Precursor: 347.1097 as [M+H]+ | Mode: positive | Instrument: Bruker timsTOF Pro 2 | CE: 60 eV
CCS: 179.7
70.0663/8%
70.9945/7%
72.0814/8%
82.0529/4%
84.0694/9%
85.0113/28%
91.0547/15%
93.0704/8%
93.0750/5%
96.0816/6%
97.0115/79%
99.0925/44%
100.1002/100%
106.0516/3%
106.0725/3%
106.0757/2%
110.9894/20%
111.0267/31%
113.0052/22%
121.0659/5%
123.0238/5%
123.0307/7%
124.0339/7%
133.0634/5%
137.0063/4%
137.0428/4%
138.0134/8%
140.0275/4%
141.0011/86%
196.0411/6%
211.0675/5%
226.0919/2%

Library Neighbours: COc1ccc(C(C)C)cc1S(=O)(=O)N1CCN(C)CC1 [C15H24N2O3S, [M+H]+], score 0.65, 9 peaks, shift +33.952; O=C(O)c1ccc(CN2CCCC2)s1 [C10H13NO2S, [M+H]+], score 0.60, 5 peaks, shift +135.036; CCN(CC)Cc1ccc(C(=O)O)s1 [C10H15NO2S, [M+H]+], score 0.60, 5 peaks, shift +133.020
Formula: C14H22N2O4S2
Fragments: 100.1002 C5H12N2+; 99.0925 C5H11N2+; 85.0113 C4H5S+
Smiles: CN1CCN(S(=O)(=O)c2cc(C(=O)O)sc2C(C)(C)C)CC1
